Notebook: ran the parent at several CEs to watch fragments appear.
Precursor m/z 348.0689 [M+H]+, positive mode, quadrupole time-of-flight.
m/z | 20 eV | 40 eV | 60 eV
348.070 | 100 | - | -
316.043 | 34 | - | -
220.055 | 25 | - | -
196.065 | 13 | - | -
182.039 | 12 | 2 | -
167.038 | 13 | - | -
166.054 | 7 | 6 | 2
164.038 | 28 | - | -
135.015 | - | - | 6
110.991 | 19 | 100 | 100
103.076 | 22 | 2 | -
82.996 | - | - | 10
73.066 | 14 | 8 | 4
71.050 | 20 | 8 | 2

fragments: 316.043 C11H14N3O4S2+; 196.065 C6H14NO4S+; 182.039 C7H8N3OS+; 167.038 C5H11O4S+; 164.038 C5H10NO3S+; 103.076 C5H11O2+; 82.996 C4H3S+; 73.066 C4H9O+
formula: C12H17N3O5S2
smiles: COCC(COC)S(=O)(=O)NCc1noc(-c2cccs2)n1
